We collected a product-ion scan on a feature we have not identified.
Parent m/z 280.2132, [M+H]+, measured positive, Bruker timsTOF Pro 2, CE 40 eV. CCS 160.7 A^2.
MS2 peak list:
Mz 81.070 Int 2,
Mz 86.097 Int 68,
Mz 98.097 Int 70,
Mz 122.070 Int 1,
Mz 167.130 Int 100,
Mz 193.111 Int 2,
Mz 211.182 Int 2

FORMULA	C14H25N5O
SMILES	CC(C)(C)C(N)C(=O)N1CCCC(Cn2cncn2)C1
NAME	(2S)-2-amino-3,3-dimethyl-1-{3-[(1H-1,2,4-triazol-1-yl)methyl]piperidin-1-yl}butan-1-one
